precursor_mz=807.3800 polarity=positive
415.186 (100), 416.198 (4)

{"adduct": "[2M+Na]+", "neutral_mass": "392.1961", "formula": "C21H24N6O2", "instrument": "Bruker timsTOF Pro 2", "collision_energy": "20 eV", "ccs": "283.6"}
